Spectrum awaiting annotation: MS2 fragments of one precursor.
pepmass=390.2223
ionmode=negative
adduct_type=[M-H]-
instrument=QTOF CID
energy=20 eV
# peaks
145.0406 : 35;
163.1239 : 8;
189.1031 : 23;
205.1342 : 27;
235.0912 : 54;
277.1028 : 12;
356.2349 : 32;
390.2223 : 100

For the [M-H]- case the neutral comes to 390.2223 + 1.0073 = 391.2296 Da.
Candidates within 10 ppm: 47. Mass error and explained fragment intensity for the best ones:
C21H33N3O2S +0.6 ppm, 100%
C11H31F2N9O2S +1.6 ppm, 78%
C16H34ClN7S +2.8 ppm, 94%
C14H30FN9OS +4.5 ppm, 75%
Since C21H33N3O2S explains more fragment intensity than any rival, it was chosen (+0.6 ppm, RDBE 7).
Assigned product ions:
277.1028 C14H17N2O2S-, loss of C7H15N
235.0912 C12H15N2OS-, loss of C9H17NO
205.1342 C12H17N2O-, loss of C9H15NOS
189.1031 C11H13N2O-, loss of C10H19NOS
145.0406 C8H5N2O-, loss of C13H27NOS
Substructures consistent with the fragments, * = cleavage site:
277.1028 *C(=O)CSCC(=O)Nc1ccccc1NC(C)(C)C
235.0912 *SCC(=O)Nc1ccccc1NC(C)(C)C
205.1342 *CC(=O)Nc1ccccc1NC(C)(C)C
189.1031 *C(=O)Nc1ccccc1NC(C)(C)C
ID: CN(C(=O)CSCC(=O)Nc1ccccc1NC(C)(C)C)C1CCCCC1  FORMULA: C21H33N3O2S
